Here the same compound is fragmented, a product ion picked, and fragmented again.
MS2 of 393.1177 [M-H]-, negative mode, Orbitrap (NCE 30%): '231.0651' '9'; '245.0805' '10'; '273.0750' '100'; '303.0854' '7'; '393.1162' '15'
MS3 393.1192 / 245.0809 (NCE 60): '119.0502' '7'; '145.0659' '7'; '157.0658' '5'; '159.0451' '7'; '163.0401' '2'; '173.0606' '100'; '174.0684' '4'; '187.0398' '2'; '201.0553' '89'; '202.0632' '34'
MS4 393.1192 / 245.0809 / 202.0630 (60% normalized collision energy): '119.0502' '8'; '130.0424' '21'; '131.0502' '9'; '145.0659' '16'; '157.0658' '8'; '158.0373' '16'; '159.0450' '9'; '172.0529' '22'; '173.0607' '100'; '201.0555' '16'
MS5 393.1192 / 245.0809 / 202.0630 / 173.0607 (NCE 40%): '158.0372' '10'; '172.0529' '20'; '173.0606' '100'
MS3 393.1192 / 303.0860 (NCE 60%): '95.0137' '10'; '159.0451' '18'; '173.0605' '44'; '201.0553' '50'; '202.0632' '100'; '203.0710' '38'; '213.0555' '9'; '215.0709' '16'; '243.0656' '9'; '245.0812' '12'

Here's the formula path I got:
C19H21O9-, minus C5H8O5 gives C14H13O4-, minus C2H3O gives C12H10O3-, minus CHO gives C11H9O2-
C19H21O9-, minus C3H6O3 gives C16H15O6-
Which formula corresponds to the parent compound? C19H22O9
Classification: Carbohydrates and carbohydrate conjugates
NP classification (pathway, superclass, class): Polyketides; Chromanes
SMILES: CC(=O)Cc1cc(=O)c2c(C)cc(O)c(C3OC(CO)C(O)C(O)C3O)c2o1
Compound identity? Aloeresin B
Give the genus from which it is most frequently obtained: Aloe
